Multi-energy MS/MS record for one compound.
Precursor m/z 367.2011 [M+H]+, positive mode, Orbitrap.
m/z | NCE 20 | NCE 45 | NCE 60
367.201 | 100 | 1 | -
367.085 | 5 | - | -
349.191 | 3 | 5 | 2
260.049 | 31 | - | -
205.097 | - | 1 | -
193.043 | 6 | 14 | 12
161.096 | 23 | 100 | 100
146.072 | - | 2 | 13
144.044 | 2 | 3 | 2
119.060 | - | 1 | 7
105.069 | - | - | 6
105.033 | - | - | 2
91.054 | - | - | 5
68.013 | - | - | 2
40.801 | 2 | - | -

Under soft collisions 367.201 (C22H27N2O3+) leads; under hard collisions 161.096 (C11H13O+) leads.
1. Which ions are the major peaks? 161.096 C11H13O+; 146.072 C10H10O+
2. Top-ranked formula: C22H26N2O3
3. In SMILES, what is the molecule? COc1ccc(NC(=O)c2ccc(C(C)(C)C)cc2)cc1N1CCCC1=O
4. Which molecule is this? 4-tert-butyl-N-[4-methoxy-3-(2-oxopyrrolidin-1-yl)phenyl]benzamide
